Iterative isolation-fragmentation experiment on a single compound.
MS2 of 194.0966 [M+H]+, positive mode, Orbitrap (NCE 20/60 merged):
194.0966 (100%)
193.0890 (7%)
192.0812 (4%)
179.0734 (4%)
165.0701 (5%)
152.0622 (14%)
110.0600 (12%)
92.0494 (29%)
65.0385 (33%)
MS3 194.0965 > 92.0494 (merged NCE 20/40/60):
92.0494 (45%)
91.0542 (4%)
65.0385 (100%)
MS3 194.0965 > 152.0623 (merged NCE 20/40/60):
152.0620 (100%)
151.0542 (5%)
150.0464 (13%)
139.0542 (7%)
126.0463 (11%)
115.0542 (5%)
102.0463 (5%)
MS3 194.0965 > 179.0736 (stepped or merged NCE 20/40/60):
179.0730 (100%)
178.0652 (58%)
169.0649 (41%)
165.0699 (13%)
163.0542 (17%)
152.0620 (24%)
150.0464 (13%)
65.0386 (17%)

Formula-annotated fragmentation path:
C14H12N+ -(C8H6)-> C6H6N+
C14H12N+ -(C2H4N)-> C12H8+
C14H12N+ -(CH3)-> C13H9N+
FORMULA: C14H11N
CLASS: Methylpyridines
SMILES: Cc1cccc(C#Cc2ccccc2)n1
NAME: MPEP
